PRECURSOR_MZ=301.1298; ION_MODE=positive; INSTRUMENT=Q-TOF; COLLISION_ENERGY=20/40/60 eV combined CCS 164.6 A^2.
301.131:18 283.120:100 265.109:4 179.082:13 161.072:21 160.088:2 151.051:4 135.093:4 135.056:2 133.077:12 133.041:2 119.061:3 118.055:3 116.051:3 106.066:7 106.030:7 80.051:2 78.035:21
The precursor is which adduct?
[M+H]+
Monoisotopic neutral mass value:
300.1222
What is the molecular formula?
C15H16N4O3
SMILES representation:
O=C(O)c1cn[nH]c1C1CCCCN1C(=O)c1ccccn1
